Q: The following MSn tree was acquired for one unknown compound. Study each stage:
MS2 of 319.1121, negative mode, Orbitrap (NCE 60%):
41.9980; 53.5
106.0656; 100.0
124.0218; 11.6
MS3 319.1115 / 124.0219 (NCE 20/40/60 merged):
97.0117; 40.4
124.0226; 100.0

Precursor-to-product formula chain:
C16H19N2O3S-, minus C10H13NO3 gives C6H6NS-
Question: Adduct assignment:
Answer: [M-H]-
Question: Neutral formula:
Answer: C16H20N2O3S
Question: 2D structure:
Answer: Cc1ccccc1NC(=O)NCC(OCCO)c1cccs1
